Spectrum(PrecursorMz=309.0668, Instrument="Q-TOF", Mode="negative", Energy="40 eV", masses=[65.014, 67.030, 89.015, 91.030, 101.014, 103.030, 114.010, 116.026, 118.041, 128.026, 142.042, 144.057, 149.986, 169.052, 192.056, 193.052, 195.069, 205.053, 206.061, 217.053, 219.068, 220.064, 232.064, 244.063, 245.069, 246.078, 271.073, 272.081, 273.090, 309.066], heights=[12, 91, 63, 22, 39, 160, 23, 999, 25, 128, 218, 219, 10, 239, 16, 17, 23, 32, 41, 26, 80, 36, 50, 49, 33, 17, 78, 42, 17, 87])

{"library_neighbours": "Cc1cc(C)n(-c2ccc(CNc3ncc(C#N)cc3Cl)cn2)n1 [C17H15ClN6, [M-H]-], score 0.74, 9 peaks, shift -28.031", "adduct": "[M-H]-", "neutral_mass": "310.0734", "candidate_formulas": "C15H11ClN6 (+2.3 ppm), C9H18ClF3N2O2S (+3.6 ppm), C17H11FN2O3 (-4.2 ppm), C11H17F2N2O2PS (+7.9 ppm); 67 CHNOPSFCl formulas within 10 ppm", "formula": "C15H11ClN6", "name": "5-chloro-6-({[6-(1H-pyrazol-1-yl)pyridin-3-yl]methyl}amino)pyridine-3-carbonitrile", "smiles": "N#Cc1cnc(NCc2ccc(-n3cccn3)nc2)c(Cl)c1"}
